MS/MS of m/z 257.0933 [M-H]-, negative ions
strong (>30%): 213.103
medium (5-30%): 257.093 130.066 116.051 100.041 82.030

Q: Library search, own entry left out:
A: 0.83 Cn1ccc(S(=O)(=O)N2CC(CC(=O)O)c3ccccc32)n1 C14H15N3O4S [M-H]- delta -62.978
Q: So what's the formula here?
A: C14H14N2O3
Q: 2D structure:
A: O=C(O)C1CN(C(=O)Cn2ccc3ccccc32)C1
Q: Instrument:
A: Bruker timsTOF Pro 2
Q: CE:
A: stepped 20/40/60 eV
Q: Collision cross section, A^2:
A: 168.9
